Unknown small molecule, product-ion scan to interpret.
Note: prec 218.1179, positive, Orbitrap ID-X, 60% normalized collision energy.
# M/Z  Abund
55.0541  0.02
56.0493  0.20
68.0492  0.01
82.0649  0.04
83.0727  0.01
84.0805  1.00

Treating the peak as [M+H]+ leaves a neutral of 218.1179 - 1.0073 = 217.1106 Da.
Formula: C13H15NO2, +1.6 ppm, RDBE 7 (one of 3 candidates at 5 ppm).
Going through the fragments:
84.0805 C5H10N+, loss of C8H6O2; tetrahydropyridinium (piperidine type)
82.0649 C5H8N+, loss of C8H8O2
56.0493 C3H6N+, loss of C10H10O2
Bond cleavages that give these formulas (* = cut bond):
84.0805 *C1CCCCN1*
82.0649 *C1CCCCN1*
Pathway, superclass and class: Alkaloids; Lysine alkaloids
Structure: C1CCN2C3C=CC4=CC(=O)OC4(C3)C2C1 (C13H15NO2).
